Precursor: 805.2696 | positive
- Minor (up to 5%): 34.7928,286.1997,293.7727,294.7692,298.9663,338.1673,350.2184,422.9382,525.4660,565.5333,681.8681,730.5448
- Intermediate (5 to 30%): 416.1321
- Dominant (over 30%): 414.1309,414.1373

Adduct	[2M+Na]+
Formula	C18H22ClN5O3
Precursor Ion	C36H44Cl2N10NaO6+
Instrument	Bruker timsTOF Pro 2
Collision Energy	40 eV
Ccs	273.0
